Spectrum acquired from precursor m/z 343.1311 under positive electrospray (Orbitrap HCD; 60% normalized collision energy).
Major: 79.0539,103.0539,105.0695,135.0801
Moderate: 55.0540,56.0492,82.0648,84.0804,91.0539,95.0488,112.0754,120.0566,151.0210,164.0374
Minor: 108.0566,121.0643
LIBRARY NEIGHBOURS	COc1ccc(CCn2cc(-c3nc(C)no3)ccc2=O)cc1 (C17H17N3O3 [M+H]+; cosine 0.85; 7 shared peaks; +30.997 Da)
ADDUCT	[M+H]+
FORMULA	C15H22N2O5S
PRECURSOR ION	C15H23N2O5S+
DIAGNOSTIC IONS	84.0804 = tetrahydropyridinium (piperidine type)
NAME	1-{[2-(3-methoxyphenyl)ethyl]sulfamoyl}piperidine-4-carboxylic acid
SMILES	COc1cccc(CCNS(=O)(=O)N2CCC(C(=O)O)CC2)c1
